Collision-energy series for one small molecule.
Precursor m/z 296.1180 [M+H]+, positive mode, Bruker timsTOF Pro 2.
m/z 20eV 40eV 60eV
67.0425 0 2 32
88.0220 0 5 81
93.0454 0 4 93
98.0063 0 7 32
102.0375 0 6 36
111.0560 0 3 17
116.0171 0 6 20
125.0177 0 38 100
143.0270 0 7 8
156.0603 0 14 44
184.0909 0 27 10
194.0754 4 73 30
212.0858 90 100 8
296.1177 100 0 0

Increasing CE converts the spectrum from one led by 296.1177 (C12H18N5O2S+) to one led by 125.0177 (C5H5N2S+).
{"fragments": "212.0858 C9H14N3OS+, 194.0754 C9H12N3S+, 184.0909 C8H14N3S+, 156.0603 C6H10N3S+, 125.0177 C5H5N2S+, 111.0560 C5H7N2O+, 98.0063 C4H4NS+, 93.0454 C5H5N2+", "formula": "C12H17N5O2S", "smiles": "Cc1noc(C2CC(O)CN2c2nc(C(C)C)ns2)n1", "name": "(3R,5R)-5-(3-methyl-1,2,4-oxadiazol-5-yl)-1-[3-(propan-2-yl)-1,2,4-thiadiazol-5-yl]pyrrolidin-3-ol"}
